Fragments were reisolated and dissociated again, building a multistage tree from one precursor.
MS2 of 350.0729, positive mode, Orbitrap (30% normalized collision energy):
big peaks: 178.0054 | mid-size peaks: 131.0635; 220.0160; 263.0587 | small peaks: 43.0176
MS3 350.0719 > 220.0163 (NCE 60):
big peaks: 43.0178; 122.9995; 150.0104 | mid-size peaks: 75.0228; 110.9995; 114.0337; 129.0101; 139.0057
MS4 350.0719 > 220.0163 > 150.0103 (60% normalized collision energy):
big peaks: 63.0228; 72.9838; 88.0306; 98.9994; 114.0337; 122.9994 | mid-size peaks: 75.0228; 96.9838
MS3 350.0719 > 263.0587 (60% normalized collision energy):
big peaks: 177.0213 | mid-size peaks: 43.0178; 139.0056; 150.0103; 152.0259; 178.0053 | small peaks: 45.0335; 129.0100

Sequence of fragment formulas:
C16H17ClN3O2S+ -(C5H10N2S)-> C11H7ClNO2+ -(C3H2O2)-> C8H5ClN+
C16H17ClN3O2S+ -(C3H5NS)-> C13H12ClN2O2+
Q: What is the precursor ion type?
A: [M+H]+
Q: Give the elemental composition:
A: C16H16ClN3O2S
Q: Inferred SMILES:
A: c1cccc(Cl)c1-c1noc(C)c1C(=O)N1CCN=C1SCC
